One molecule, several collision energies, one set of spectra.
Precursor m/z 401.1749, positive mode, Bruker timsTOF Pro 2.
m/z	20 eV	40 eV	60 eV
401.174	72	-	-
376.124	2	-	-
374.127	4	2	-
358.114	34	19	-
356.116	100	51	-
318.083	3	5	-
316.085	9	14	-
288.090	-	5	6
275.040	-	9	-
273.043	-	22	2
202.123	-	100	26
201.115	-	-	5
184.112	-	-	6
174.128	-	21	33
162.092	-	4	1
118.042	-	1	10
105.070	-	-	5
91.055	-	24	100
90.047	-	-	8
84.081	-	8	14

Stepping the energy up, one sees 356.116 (C19H19ClN3O2+) lose its lead to 91.055 (C7H7+).
Q: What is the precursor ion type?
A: [M+H]+
Q: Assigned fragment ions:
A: 356.116 C19H19ClN3O2+, 316.085 C16H15ClN3O2+, 273.043 C14H10ClN2O2+, 202.123 C13H16NO+, 174.128 C12H16N+, 91.055 C7H7+, 84.081 C5H10N+
Q: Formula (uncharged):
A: C21H25ClN4O2
Q: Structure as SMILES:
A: C1CCCCN1C(=O)c1ccc(CNc2ncc(C(=O)N(C)C)cc2Cl)cc1
